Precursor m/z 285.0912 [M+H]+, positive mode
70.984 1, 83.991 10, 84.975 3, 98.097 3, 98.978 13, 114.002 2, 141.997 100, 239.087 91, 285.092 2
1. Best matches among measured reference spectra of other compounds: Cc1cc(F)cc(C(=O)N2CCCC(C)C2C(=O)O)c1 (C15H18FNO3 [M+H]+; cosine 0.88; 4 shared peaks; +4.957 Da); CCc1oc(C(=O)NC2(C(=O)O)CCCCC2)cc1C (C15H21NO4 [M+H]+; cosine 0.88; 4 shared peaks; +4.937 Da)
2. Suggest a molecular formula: C12H16N2O4S
3. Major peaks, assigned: 239.087 C11H15N2O2S+
4. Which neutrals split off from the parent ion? CH2O2 (formic acid (or H2O + CO)) to 239.087
5. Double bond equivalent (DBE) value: 6
6. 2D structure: C1OCCN(C(=O)c2sc(C)nc2C)C1CC(=O)O
7. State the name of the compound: 2-[4-(2,4-dimethyl-1,3-thiazole-5-carbonyl)morpholin-3-yl]acetic acid
8. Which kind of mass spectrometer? Bruker timsTOF Pro 2
9. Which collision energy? 20/40/60 eV combined
10. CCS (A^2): 161.6
